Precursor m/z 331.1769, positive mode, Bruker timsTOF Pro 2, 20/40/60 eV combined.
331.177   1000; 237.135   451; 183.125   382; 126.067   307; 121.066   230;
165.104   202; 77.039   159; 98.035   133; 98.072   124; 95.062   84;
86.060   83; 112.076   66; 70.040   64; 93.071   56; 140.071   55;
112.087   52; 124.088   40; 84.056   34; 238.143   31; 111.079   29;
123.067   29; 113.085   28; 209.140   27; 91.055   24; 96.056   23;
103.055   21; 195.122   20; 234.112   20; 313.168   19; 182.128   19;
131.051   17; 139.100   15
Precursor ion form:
[M+H]+
Mass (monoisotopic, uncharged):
330.1692
Candidate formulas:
C17H22N4O3 (+1.3 ppm), C15H24F2N4S (+2.0 ppm), C12H22F4N4O2 (+5.3 ppm), C11H27ClN4O5 (+8.0 ppm), C14H26N4O3S (-8.9 ppm); 39 CHNOPSFCl formulas within 10 ppm
Identify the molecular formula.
C17H22N4O3
Best-matching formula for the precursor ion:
C17H23N4O3+
Determine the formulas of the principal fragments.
237.135 C11H17N4O2+, 183.125 C8H15N4O+, 126.067 C5H8N3O+
List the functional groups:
amide; benzene ring; morpholine
Can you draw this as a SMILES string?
C1C(c2nncn2CC)OCCN1C(=O)C(C)Oc1ccccc1
Compound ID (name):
1-[2-(4-ethyl-4H-1,2,4-triazol-3-yl)morpholin-4-yl]-2-phenoxypropan-1-one
